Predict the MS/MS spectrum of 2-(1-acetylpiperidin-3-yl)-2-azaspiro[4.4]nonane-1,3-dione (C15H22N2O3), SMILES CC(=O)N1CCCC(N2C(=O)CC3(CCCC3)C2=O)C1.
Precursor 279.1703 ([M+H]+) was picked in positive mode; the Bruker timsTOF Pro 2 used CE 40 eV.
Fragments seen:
-----
MZ=84.081|INT=100.0
MZ=237.160|INT=61.8
MZ=126.092|INT=5.4
-----
Ion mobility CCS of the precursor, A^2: 163.2
